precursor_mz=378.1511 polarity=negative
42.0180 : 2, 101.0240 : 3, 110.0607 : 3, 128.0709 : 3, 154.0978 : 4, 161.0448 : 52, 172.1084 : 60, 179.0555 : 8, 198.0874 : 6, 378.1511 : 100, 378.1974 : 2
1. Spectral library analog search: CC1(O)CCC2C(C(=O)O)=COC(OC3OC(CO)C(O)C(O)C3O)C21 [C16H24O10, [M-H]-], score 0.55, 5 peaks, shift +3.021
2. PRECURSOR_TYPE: [M-H]-
3. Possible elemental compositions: C14H24F2N5O3P (-0.3 ppm), C14H25N3O9 (-1.9 ppm), C16H19F2N7O2 (+4.1 ppm), C18H25N3O4S (+4.7 ppm); 40 CHNOPSFCl formulas within 5 ppm
4. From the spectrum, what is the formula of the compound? C14H25N3O9
5. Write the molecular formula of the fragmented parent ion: C14H24N3O9-
6. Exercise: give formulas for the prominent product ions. 198.0874 C8H12N3O3-; 179.0555 C6H11O6-; 172.1084 C7H14N3O2-; 161.0448 C6H9O5-; 154.0978 C7H12N3O-; 101.0240 C4H5O3-
7. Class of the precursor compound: Organic oxygen compounds > Organooxygen compounds > Carbohydrates and carbohydrate conjugates
8. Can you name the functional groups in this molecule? carboxylic acid, alcohol, primary amine
9. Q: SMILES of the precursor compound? CC1OC(OC2C(O)C(O)C(O)C(O)C2O)C(N)CC1N=C(N)C(=O)O
10. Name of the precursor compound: Kasuminl
11. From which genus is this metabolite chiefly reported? Streptomyces
12. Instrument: Orbitrap ID-X
13. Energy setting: NCE 20%
